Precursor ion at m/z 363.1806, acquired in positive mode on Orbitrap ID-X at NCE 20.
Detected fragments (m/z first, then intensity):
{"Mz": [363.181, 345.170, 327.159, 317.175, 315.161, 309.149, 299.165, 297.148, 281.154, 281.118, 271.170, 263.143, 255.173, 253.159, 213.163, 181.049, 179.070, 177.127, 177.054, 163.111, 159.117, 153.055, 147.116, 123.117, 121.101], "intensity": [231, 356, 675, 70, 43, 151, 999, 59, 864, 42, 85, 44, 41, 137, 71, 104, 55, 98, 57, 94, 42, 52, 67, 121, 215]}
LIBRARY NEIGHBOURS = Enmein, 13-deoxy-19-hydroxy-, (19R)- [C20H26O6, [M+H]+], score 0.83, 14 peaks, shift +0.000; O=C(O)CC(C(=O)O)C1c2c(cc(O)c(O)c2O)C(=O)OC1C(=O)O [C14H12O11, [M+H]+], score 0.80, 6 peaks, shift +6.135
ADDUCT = [M+H]+
CANDIDATE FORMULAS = C12H28ClFN4O5 (+0.3 ppm), C20H26O6 (+1.1 ppm), C14H27N4O5P (+3.9 ppm), C17H18N10 (+4.8 ppm); 34 CHNOPSFCl formulas within 5 ppm
FORMULA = C20H26O6
CLASS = Prenol lipids
NP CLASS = Terpenoids > Diterpenoids
NAME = Nodosin
SMILES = C=C1C(=O)C23CC1CC(O)C2C12COC(O)C1C(C)(C)CCC2OC3=O
REPORTED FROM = Isodon sculponeatus, Isodon japonicus, Isodon nervosus, Isodon longitubus, among others
